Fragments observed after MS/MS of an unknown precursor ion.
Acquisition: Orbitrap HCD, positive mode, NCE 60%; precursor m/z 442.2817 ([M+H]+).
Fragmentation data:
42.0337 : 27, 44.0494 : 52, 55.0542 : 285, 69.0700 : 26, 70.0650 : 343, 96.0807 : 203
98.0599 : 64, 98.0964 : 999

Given [M+H]+, one obtains M = 442.2817 - 1.0073 = 441.2744 Da.
31 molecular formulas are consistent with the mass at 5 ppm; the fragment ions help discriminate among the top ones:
C24H35N5O3 +1.0 ppm, 100%
C21H36FN5O4 -1.6 ppm, 100%
C23H39NO7 +4.0 ppm, 100%
Candidates C24H35N5O3 and C23H39NO7 share identical fragment coverage; final call C24H35N5O3 (+1.0 ppm, RDBE 10).
Sub-formulas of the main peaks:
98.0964 C6H12N+, loss of C18H24N4O3
98.0599 C5H8NO+, loss of C19H28N4O2
96.0807 C6H10N+, loss of C18H26N4O3
70.0650 C4H8N+, loss of C20H28N4O3
55.0542 C4H7+, loss of C20H29N5O3
44.0494 C2H6N+, loss of C22H30N4O3
Fragment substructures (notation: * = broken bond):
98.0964 *C1CCN(C)CC1
96.0807 *C1CCN(C)CC1
55.0542 *CC(C)C
The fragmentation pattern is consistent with CC(C)CN(C(=O)C1CN(Cc2nc3ccccc3c(=O)[nH]2)CCO1)C1CCN(C)CC1, formula C24H35N5O3.
